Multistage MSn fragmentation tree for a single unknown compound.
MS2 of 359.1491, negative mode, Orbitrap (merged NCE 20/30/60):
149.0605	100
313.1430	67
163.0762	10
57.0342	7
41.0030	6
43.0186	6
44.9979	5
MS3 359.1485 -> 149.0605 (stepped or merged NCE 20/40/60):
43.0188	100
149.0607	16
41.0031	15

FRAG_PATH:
C20H23O6- -(C11H14O4)-> C9H9O2-
Q: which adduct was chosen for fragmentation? [M+HCOO]-
Which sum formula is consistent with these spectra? C19H22O4
How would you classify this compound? Phenylpropanoids and polyketides > Diarylheptanoids > Linear diarylheptanoids
Give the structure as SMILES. O=C(CCc1ccc(O)cc1)CC(O)CCc1ccc(O)cc1
Can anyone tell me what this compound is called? Platyphyllonol
